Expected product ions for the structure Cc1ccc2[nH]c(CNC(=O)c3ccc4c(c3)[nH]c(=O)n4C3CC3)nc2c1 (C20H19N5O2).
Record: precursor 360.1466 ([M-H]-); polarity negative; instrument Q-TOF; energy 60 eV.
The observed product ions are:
major: 131.061,145.041,132.033,175.039,160.088,144.069 | moderate: 117.045,142.042,188.048,173.072,160.051,170.035
CCS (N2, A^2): 202.2
